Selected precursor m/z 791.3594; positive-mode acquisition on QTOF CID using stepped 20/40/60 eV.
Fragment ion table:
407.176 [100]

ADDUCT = [2M+Na]+
FORMULA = C19H26F2N2O4
